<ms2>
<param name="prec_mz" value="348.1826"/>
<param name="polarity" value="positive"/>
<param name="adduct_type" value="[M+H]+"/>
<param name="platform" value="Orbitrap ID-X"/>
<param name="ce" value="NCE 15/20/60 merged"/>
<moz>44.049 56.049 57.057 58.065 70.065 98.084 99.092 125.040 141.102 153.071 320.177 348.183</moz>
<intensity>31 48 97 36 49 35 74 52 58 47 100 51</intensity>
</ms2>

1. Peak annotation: 141.102 C7H13N2O+, 125.040 C7H6FO+, 99.092 C5H11N2+, 70.065 C4H8N+, 57.057 C3H7N+
2. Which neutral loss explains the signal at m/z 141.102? C10H10FN3O
3. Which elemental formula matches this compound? C17H22FN5O2
4. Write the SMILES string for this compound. C(=O)(Cn1cc(-c2ccc(OCC)c(F)c2)nn1)N1CCN(C)CC1
